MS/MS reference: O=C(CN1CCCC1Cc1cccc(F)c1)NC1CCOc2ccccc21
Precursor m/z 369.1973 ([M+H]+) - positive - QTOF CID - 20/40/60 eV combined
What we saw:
mass, I, Annotation
133.0652, 100, C9H9O+
105.0702, 58, C8H9+
369.1978, 47, C22H26FN2O2+
192.1187, 29, C12H15FN+
237.1400, 18, C13H18FN2O+
79.0542, 7, C6H7+
103.0544, 6, C8H7+
77.0384, 6, C6H5+
Collision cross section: 189.2
